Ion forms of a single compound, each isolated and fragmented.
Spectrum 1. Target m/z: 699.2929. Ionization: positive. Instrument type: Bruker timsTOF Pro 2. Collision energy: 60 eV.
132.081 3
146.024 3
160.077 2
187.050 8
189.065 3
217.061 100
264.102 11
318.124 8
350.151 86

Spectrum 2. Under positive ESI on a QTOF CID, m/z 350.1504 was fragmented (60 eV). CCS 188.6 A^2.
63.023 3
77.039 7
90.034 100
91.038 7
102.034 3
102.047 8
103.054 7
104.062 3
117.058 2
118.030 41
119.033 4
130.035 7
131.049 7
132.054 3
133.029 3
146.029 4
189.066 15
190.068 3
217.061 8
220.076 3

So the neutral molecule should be 349.1428 from 699.2929 as [2M+H]+, 349.1431 from 350.1504 as [M+H]+.
- Which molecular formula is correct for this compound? C20H19N3O3
- Interpreted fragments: from the [2M+H]+ precursor, 350.151 C20H20N3O3+, 318.124 C19H16N3O2+, 217.061 C11H9N2O3+, 187.050 C10H7N2O2+
- What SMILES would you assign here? COCc1nnc(-c2cccc(C(=O)N3CCc4ccc(C)cc43)c2)o1
